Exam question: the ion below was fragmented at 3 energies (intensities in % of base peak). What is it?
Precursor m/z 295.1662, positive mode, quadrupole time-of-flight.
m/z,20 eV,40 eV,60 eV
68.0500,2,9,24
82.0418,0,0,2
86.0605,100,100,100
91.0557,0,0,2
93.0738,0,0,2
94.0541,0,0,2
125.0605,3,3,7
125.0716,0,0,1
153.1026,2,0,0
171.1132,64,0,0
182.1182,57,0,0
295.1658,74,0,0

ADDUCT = [M+H]+
FRAGMENTS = 182.1182 C10H16NO2+; 171.1132 C8H15N2O2+; 86.0605 C4H8NO+; 68.0500 C4H6N+
FORMULA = C15H22N2O4
NAME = 4-hydroxy-N-[2-(3-methoxyphenoxy)propyl]pyrrolidine-2-carboxamide
SMILES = C1(O)CNC(C(=O)NCC(C)Oc2cccc(OC)c2)C1
